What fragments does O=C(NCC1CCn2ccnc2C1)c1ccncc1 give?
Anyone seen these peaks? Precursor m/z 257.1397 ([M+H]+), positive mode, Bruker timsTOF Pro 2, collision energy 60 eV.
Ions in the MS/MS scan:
dominant, 30-100%: 119.0607 [C7H7N2+] 121.0764 [C7H9N2+]
intermediate, 5-30%: 78.0343 [C5H4N+] 80.0501 [C5H6N+] 81.0453 [C4H5N2+] 82.0528 [C4H6N2+] 106.0289 [C6H4NO+] 106.0532 [C6H6N2+] 107.0605 [C6H7N2+] 120.0681 [C7H8N2+] 133.0763 [C8H9N2+] 135.0922 [C8H11N2+]
